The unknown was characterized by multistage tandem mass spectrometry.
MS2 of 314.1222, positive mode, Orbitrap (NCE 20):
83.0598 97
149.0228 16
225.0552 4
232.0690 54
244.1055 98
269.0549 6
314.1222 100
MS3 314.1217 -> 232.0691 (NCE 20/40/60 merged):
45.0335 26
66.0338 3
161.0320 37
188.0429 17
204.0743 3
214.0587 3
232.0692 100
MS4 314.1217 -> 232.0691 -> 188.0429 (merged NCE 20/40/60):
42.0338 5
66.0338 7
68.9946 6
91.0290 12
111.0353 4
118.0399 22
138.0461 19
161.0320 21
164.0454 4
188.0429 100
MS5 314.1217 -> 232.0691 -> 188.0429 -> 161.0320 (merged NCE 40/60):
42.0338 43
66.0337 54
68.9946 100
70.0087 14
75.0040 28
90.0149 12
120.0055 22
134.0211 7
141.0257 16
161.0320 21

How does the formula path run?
C13H15F3N5O+ -(C4H6N2)-> C9H9F3N3O+ -(C2H4O)-> C7H5F3N3+ -(CHN)-> C6H4F3N2+
Adduct: [M+H]+
Formula: C13H14F3N5O
Smiles: Cc1nc(C(=O)NCCn2ccnc2C)cc(C(F)(F)F)n1
